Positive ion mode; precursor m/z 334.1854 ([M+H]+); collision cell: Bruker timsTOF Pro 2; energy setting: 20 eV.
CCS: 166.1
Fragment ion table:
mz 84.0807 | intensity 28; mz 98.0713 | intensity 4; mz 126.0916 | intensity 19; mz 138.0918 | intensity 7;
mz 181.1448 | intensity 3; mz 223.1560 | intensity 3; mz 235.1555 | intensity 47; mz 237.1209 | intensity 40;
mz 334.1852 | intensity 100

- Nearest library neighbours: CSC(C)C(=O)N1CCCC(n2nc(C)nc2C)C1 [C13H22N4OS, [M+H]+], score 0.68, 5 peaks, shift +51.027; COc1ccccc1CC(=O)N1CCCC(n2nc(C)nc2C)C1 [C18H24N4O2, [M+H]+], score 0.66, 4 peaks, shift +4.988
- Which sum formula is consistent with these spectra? C14H22F3N5O
- Top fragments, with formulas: 237.1209 C10H16F3N2O+, 235.1555 C12H19N4O+, 84.0807 C5H10N+
- Annotation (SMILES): Cc1nc(C)n(C2CCCN(C(=O)CCNCC(F)(F)F)C2)n1
